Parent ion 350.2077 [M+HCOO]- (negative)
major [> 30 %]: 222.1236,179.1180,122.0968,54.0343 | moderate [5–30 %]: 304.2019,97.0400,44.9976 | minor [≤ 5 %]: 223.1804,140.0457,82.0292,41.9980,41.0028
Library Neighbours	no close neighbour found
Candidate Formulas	C12H28ClN7 (+0.1 ppm), C10H24FN9O (+2.3 ppm), C17H27N3O2 (-2.7 ppm); 4 CHNOPSFCl formulas within 5 ppm
Formula	C17H27N3O2
Fragments	304.2019 C17H26N3O2-, 222.1236 C11H16N3O2-, 179.1180 C10H15N2O-
Instrument	Orbitrap ID-X
Collision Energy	NCE 60
